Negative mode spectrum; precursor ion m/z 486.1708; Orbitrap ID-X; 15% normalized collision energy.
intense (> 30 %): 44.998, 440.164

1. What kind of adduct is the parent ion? [M+HCOO]-
2. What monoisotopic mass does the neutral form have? 441.1722
3. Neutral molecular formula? C23H27N3O4S
4. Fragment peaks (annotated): 440.164 C23H26N3O4S-
5. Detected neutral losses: CH2O2 (formic acid from the adduct) to 440.164
6. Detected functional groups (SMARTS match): amide, sulfonamide, benzene ring, piperidine
7. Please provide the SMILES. C1c2ccccc2N(C(=O)c2ccc(S(=O)(=O)N3CCCCC3)cc2)C1C(=O)NCC
